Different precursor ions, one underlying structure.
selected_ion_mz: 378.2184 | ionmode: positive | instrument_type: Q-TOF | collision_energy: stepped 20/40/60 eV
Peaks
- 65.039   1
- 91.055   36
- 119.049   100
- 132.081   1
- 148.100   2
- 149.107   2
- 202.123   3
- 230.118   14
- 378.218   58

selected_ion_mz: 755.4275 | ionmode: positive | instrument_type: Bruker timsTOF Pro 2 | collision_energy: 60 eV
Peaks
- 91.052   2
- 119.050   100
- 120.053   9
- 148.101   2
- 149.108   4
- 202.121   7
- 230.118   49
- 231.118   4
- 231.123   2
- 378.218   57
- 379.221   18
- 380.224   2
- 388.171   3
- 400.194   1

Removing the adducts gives 377.2111 from 378.2184 as [M+H]+; 377.2101 from 755.4275 as [2M+H]+.
1. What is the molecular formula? C23H27N3O2
2. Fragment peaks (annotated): from the [2M+H]+ precursor, 378.218 C23H28N3O2+; 230.118 C14H16NO2+; 202.121 C13H16NO+; 149.108 C9H13N2+; 119.050 C8H7O+
3. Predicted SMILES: Cc1ccc(C(=O)N2CCCC(C(=O)N3CCCC3c3ccncc3)C2)cc1
